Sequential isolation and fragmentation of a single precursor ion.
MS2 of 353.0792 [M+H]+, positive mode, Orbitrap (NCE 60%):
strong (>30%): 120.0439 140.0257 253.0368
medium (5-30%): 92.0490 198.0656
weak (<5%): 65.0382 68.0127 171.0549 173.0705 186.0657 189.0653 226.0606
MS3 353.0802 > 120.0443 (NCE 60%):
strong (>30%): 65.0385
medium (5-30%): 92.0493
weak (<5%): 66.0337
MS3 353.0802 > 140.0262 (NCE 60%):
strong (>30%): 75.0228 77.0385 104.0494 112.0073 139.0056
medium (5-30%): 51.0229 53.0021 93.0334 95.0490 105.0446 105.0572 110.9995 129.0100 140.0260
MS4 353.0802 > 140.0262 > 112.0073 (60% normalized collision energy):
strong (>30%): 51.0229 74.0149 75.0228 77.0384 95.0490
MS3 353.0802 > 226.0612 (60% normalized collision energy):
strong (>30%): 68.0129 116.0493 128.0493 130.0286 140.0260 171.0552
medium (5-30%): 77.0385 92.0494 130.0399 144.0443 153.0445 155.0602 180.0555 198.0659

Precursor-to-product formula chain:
C18H14ClN4O2+ -(C11H7N3O2)-> C7H7ClN+ -(CH2N)-> C6H5Cl+
C18H14ClN4O2+ -(C6H6ClN)-> C12H8N3O2+
1. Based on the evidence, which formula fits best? C18H13ClN4O2
2. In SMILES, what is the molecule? NC1=C(c2nc(=O)c3ccccc3[nH]2)C(=O)CN1c1ccc(Cl)cc1
